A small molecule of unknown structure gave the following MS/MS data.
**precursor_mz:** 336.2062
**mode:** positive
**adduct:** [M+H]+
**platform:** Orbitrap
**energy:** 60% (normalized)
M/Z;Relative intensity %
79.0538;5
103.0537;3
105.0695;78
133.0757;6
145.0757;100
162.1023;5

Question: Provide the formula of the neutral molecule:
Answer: C21H25N3O
Question: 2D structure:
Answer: c12ccccc1nc(CCNC(=O)C(C)C)n2C(C)c1ccccc1
